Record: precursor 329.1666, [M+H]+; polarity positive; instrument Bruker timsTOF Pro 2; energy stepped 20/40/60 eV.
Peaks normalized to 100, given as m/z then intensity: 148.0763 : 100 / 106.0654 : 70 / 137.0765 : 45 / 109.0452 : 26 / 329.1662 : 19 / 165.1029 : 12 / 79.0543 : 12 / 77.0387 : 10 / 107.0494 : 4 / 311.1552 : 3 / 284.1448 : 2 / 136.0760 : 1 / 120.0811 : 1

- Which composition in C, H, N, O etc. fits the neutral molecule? C19H21FN2O2
- What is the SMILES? CC(=O)Nc1cccc(CNC(=O)C(C)(C)c2ccccc2F)c1
- What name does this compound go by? N-[(3-acetamidophenyl)methyl]-2-(2-fluorophenyl)-2-methylpropanamide
